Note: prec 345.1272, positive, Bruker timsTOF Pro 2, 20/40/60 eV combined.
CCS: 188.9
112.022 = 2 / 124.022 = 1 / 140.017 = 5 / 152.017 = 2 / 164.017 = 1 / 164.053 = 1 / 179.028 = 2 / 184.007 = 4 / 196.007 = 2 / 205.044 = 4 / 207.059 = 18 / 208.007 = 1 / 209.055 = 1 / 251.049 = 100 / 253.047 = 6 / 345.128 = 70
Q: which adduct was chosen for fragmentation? [M+H]+
Molecular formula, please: C18H20N2O3S
Fragment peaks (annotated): 253.047 C14H9N2OS+, 251.049 C11H11N2O3S+, 207.059 C10H11N2OS+
Proposed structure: Cc1c(C(=O)OCC2CC=CCC2)sc2nc3n(c(=O)c12)CCC3
